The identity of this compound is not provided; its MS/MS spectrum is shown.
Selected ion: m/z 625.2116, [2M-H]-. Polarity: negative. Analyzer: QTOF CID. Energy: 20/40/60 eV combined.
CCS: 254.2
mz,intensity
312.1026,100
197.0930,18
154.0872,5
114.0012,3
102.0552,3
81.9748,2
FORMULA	C13H19N3O4S
NAME	2-{ethyl[3-(3-methoxy-1,2-thiazole-5-amido)cyclobutyl]amino}acetic acid
SMILES	CCN(CC(=O)O)C1CC(NC(=O)c2cc(OC)ns2)C1
